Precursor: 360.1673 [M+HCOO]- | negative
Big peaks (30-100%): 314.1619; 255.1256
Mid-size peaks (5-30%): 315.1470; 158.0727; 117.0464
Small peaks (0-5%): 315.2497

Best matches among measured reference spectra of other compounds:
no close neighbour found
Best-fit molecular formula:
C16H21N5O2
Name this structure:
2-{3-hydroxy-1-[(4-phenyl-4H-1,2,4-triazol-3-yl)methyl]piperidin-3-yl}acetamide
Any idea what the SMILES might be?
NC(=O)CC1(O)CCCN(Cc2nncn2-c2ccccc2)C1
Instrument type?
Bruker timsTOF Pro 2
Which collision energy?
stepped 20/40/60 eV
Collision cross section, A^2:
182.1
